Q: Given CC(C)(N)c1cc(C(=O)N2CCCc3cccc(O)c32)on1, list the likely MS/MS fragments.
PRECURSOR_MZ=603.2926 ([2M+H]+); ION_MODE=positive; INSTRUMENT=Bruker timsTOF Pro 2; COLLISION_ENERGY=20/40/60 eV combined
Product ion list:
#Ion m/z | int
108.0442 | 0.03
110.0615 | 0.16
148.0760 | 0.20
150.0936 | 0.02
176.0741 | 0.02
285.1243 | 1.00
302.1515 | 0.91
